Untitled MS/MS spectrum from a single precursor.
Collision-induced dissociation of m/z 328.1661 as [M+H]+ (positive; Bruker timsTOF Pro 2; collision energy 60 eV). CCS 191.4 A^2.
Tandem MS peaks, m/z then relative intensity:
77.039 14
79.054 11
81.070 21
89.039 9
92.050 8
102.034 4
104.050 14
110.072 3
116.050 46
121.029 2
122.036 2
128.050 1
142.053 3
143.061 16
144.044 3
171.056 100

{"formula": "C18H21N3O3", "smiles": "COC(=O)C1CCC(NC(=O)c2cn(-c3ccccc3)cn2)CC1"}
